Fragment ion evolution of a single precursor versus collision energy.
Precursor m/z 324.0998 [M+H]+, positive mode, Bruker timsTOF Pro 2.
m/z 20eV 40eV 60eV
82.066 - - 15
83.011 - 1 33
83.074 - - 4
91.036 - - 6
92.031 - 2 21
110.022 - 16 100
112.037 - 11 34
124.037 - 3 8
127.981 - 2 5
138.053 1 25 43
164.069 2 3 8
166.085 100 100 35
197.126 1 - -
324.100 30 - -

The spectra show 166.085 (C7H11F3N+) as the strongest signal at low energy, with 110.022 (C3H3F3N+) taking its place at high energy.
1. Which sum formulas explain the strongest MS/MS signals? 166.085 C7H11F3N+; 138.053 C5H7F3N+; 112.037 C3H5F3N+; 110.022 C3H3F3N+; 92.031 C3H4F2N+; 83.011 C2H2F3+; 82.066 C5H8N+
2. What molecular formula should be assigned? C12H16F3N3O2S
3. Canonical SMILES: CN(C(=O)c1csc(=O)[nH]1)C1CCN(CC(F)(F)F)CC1
